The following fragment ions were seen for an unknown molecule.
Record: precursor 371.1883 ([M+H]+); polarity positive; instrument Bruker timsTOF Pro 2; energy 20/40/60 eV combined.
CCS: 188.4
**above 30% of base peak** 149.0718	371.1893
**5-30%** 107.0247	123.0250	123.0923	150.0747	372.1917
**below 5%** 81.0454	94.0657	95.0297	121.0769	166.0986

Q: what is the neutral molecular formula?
C20H23FN4O2
Substructure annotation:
amide, benzene ring, piperidine, imidazole, aryl fluoride
Resolved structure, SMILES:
O=C(NC1CCN(C(=O)c2ccccc2F)CC1)c1cnc2n1CCCC2
